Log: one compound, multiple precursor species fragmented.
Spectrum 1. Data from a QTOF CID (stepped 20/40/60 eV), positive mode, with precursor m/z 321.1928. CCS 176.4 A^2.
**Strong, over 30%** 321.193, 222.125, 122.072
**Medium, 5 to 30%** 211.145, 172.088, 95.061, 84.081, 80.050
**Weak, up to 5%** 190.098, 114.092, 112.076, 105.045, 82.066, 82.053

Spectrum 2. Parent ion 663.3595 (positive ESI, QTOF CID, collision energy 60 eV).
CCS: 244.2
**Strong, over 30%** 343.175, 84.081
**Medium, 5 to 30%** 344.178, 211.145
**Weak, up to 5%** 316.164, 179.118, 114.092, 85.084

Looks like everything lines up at 320.1855 from 321.1928 as [M+H]+, 320.1851 from 663.3595 as [2M+Na]+ neutral.
FORMULA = C16H24N4O3
FRAGMENTS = from the [M+H]+ precursor, 222.125 C11H16N3O2+, 211.145 C11H19N2O2+, 122.072 C6H8N3+, 84.081 C5H10N+, 80.050 C5H6N+
SMILES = C1(C(=O)N2CCCC2)CC(OC)CN1Cc1noc(C2CC2)n1
